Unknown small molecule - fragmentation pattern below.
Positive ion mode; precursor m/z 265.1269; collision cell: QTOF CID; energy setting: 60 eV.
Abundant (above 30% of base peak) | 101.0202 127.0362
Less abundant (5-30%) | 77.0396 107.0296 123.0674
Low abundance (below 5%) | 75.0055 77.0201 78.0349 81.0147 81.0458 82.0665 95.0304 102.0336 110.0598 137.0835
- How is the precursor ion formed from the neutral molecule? [M+H]+
- What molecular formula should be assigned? C13H14F2N4
- Candidate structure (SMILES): Cn1c(NCc2ccc(F)c(F)c2)nnc1C1CC1
